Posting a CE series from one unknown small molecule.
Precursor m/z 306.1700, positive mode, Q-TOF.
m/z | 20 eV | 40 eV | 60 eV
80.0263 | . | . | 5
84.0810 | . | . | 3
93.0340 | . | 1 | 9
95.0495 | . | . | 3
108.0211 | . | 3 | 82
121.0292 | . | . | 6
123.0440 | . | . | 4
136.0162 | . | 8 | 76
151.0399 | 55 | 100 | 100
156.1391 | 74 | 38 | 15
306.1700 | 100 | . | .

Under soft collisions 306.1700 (C17H24NO4+) leads; under hard collisions 151.0399 (C8H7O3+) leads.
How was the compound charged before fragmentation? [M+H]+
Q: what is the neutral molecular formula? C17H23NO4
Which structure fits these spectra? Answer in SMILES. c1(OC)cccc(O)c1C(=O)N1CCC(C2CCOC2)CC1
